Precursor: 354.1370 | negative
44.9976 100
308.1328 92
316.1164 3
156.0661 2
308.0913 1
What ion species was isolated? [M+HCOO]-. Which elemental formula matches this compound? C16H23NO3S. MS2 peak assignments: 308.1328 C16H22NO3S-. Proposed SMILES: O=C(NCC1(O)CCOCC1)C1(c2cccs2)CCCC1. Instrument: Orbitrap ID-X. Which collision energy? NCE 20%.
